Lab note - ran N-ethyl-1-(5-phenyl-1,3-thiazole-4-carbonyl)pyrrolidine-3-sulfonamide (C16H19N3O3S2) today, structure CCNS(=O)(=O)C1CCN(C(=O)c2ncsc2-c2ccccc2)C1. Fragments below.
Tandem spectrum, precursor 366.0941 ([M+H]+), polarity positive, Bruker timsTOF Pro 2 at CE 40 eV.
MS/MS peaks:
s, above 30% of base peak: 188.0171 | m, 5-30%: 133.0113	160.0221 | w, below 5%: 161.0063
Ion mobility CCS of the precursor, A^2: 179.7
